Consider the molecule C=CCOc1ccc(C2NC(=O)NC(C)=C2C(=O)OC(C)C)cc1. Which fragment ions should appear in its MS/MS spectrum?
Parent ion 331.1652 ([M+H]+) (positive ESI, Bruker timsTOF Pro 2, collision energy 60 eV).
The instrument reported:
77.0395 9
91.0544 42
93.0579 11
103.0545 13
115.0546 54
116.0620 30
117.0701 11
118.0418 9
121.0526 10
122.0603 9
127.0553 16
128.0631 23
129.0707 12
130.0666 72
131.0735 100
141.0707 18
142.0419 18
144.0580 16
147.0446 19
159.0689 91
